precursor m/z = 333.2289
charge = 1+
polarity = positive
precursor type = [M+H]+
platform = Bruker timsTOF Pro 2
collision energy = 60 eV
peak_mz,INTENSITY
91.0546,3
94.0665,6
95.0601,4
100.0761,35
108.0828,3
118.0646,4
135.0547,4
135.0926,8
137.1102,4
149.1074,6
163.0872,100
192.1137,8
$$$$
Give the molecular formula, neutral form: C18H28N4O2. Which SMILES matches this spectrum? Cn1nc2c(c1C(=O)N1CCC(CN3CCOCC3)C1)CCCC2.
